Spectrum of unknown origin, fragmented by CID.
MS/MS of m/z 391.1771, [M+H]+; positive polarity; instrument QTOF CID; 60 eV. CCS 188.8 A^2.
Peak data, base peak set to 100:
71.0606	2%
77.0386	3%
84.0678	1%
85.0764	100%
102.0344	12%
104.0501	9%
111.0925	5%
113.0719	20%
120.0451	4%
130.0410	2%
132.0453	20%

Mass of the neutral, [M+H]+ basis: 391.1771 - 1.0073 = 390.1698 Da
At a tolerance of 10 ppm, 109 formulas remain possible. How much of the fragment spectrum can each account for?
C15H22N10OS -0.1 ppm, 99%
C19H23FN4O4 -1.3 ppm, 99%
C22H22N4O3 +1.6 ppm, 99%
C12H20F2N10O3 +2.6 ppm, 99%
Tie-break: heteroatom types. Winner C22H22N4O3 (+1.6 ppm, RDBE 14); runner-up C15H22N10OS needs more element kinds.
Diagnostic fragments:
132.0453 C8H6NO+, loss of C14H17N3O2
120.0451 C7H6NO+, loss of C15H17N3O2
113.0719 C5H9N2O+, loss of C17H14N2O2
111.0925 C6H11N2+, loss of C16H12N2O3
104.0501 C7H6N+, loss of C15H17N3O3
102.0344 C7H4N+, loss of C15H19N3O3
85.0764 C4H9N2+, loss of C18H14N2O3
Structural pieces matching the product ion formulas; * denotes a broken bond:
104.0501 *c1cccc(C#N)c1
102.0344 *c1cccc(C#N)c1
Hence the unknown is c1ccc2oc(CC3C(=O)NCCN3CCCOc3cccc(C#N)c3)nc2c1, corresponding to C22H22N4O3.
